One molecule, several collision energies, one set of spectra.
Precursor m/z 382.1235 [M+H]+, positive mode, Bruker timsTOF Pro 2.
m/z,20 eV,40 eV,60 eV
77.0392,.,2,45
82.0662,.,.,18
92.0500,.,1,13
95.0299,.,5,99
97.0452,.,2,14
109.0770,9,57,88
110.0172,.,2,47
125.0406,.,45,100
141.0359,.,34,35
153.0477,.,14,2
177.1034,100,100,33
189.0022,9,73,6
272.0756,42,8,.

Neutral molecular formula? C17H20FN3O4S. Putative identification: N-[1-(5-cyclopropyl-1,2,4-oxadiazol-3-yl)cyclopentyl]-3-fluoro-4-methoxybenzene-1-sulfonamide. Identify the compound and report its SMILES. COc1ccc(S(=O)(=O)NC2(c3noc(C4CC4)n3)CCCC2)cc1F.
